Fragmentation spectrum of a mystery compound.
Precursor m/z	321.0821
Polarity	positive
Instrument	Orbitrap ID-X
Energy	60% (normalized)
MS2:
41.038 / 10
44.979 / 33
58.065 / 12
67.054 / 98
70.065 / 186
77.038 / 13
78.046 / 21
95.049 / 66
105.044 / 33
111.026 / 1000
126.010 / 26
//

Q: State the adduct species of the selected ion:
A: [M+H]+
Q: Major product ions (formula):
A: 111.026 C6H7S+; 105.044 C6H5N2+; 95.049 C6H7O+; 70.065 C4H8N+; 67.054 C5H7+
Q: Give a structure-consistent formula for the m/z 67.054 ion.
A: C5H7+
Q: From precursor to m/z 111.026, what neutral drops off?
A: C10H11ClN2O
Q: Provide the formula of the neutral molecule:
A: C16H17ClN2OS
Q: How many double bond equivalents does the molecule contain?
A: 9
Q: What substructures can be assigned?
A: urea, benzene ring, thiophene, aryl chloride
Q: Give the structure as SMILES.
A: O=C(Nc1ccccc1Cl)N(CCc1cccs1)C1CC1
